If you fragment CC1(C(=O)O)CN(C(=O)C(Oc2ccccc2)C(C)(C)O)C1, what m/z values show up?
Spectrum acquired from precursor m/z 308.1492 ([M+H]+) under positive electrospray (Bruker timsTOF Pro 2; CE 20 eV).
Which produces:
strong (>30%): 142.0505 [C6H8NO3+] 175.0761 [C11H11O2+] 196.0973 [C10H14NO3+] 290.1391 [C16H20NO4+]
medium (5-30%): 114.0556 [C5H8NO2+] 116.0712 [C5H10NO2+] 147.0813 [C10H11O+] 164.0710 [C9H10NO2+] 220.0974 [C12H14NO3+] 308.1497 [C16H22NO5+]
weak (<5%): 69.0343 [C4H5O+] 110.0607 [C6H8NO+] 133.0651 [C9H9O+] 152.1080 [C9H14NO+] 250.1078 [C13H16NO4+]
